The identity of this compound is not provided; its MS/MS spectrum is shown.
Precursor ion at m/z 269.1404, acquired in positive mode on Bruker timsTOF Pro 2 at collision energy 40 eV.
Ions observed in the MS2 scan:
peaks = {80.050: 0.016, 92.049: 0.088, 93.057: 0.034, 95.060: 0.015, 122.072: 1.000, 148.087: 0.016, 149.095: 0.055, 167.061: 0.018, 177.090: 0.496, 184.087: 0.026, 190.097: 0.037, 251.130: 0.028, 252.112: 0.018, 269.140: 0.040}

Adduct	[M+H]+
Formula	C15H16N4O
Smiles	O=C1CCCN1c1ccc(NCc2ccccn2)nc1
